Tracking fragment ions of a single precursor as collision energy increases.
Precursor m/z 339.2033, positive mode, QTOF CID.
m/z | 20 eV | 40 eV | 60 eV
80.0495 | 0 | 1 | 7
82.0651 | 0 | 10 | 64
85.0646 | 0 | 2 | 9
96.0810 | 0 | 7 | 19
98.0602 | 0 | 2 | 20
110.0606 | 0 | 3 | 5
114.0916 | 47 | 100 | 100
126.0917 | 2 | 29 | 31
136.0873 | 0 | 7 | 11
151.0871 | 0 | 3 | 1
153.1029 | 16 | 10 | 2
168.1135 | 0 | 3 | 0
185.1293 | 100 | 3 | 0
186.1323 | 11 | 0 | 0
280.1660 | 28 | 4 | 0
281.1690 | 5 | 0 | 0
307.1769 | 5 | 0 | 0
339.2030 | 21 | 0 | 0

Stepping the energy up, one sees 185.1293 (C9H17N2O2+) lose its lead to 114.0916 (C6H12NO+).
Q: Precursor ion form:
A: [M+H]+
Q: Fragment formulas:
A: 280.1660 C14H22N3O3+; 185.1293 C9H17N2O2+; 153.1029 C8H13N2O+; 136.0873 C7H10N3+; 126.0917 C7H12NO+; 114.0916 C6H12NO+; 98.0602 C5H8NO+; 96.0810 C6H10N+
Q: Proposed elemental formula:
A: C16H26N4O4
Q: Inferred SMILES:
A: CNC(=O)C1(COC)CCCN1Cc1noc(C2CCOCC2)n1
